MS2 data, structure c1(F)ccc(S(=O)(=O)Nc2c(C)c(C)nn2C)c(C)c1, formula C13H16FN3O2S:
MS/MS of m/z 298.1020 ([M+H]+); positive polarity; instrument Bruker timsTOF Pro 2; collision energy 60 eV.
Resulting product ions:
# dominant, > 30 %
124.0876
# intermediate, 5–30 %
83.0615, 97.0770, 107.0613
# minor, ≤ 5 %
80.0507, 95.0617
Ion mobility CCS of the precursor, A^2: 162.9
